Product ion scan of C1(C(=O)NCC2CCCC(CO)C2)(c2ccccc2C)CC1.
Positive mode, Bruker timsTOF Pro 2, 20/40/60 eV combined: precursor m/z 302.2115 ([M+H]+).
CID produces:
| 302.2122 | 35 |
| 284.2013 | 6 |
| 159.0811 | 19 |
| 131.0861 | 100 |
| 129.0704 | 7 |
| 116.0624 | 9 |
| 115.0545 | 5 |
| 109.1015 | 4 |
| 105.0702 | 4 |
| 91.0546 | 36 |
| 81.0702 | 3 |
| 67.0546 | 4 |
